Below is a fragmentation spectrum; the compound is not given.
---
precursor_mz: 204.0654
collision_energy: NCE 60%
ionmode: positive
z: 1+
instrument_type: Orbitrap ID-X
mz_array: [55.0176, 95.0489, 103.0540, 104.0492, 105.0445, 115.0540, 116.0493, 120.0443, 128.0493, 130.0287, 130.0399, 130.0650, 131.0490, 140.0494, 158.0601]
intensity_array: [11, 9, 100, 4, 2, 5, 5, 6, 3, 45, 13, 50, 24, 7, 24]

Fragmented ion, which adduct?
[M+H]+
Deduce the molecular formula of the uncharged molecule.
C11H9NO3
Any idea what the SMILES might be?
Cc1c(C(=O)O)[nH]c(=O)c2ccccc12
